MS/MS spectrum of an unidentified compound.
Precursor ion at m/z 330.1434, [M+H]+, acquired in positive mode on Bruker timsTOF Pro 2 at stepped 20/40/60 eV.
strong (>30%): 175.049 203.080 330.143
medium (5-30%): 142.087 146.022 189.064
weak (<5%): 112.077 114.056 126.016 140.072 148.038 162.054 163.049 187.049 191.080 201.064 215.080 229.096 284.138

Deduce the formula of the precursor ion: C15H19F3N3O2+
Fragment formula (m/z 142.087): C7H12NO2+
Give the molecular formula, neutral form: C15H18F3N3O2
How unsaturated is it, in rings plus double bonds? 7
Identify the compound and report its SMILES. O=C1OCCC1N1CCCN(c2ccc(C(F)(F)F)cn2)CC1
